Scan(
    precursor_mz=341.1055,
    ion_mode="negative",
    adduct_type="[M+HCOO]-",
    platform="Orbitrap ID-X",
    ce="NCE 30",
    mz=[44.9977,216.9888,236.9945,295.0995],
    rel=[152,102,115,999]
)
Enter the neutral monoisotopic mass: 296.1073. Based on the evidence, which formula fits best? C16H13FN4O. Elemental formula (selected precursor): C17H14FN4O3-. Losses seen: CH2O2 (formic acid from the adduct) to 295.0995. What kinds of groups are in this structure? amide, benzene ring, aryl fluoride. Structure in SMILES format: Cn1cnc(-c2cccc(NC(=O)c3ccc(F)cc3)c2)n1.
